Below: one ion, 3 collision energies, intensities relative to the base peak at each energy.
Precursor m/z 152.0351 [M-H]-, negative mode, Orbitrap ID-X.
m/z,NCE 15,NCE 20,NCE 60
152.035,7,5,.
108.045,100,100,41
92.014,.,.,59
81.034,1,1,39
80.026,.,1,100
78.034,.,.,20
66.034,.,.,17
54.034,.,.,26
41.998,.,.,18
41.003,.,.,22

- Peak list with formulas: 108.045 C6H6NO-, 92.014 C5H2NO-, 78.034 C5H4N-, 66.034 C4H4N-, 41.998 CNO-
- Formula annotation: C7H7NO3
- Resolved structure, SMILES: Cn1c(C(=O)O)cccc1=O
